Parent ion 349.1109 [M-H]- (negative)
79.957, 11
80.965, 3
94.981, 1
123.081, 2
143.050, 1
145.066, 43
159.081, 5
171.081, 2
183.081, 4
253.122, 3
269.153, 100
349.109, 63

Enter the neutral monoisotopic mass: 350.1188
Formulas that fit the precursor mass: C18H22O5S (-1.8 ppm), C14H16ClFN8 (+3.2 ppm), C18H20ClFN2O2 (-4.4 ppm); 45 CHNOPSFCl formulas within 5 ppm
Identify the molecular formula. C18H22O5S
Molecule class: Steroids and steroid derivatives / Sulfated steroids
NP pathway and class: Terpenoids > Steroids > Estrane steroids
Enter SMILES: CC12CCC3c4ccc(OS(=O)(=O)O)cc4CCC3C1CCC2=O
So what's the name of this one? Estrone sulfate
Taxonomic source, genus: Homo
Which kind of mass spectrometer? Orbitrap ID-X, MSn scans merged into one pseudo-MS2
Energy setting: NCE 20/40/45/60 merged
